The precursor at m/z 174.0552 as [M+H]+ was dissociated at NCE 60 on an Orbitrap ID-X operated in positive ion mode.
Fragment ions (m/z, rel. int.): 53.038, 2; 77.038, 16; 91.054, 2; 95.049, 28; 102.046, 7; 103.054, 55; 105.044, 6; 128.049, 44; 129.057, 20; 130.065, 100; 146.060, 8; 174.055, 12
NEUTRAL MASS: 173.0477
PRECURSOR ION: C10H8NO2+
FORMULA: C10H7NO2
RDBE: 8
SMILES: O=C(O)c1ccc2ncccc2c1
NAME: Quinoline-6-carboxylic acid
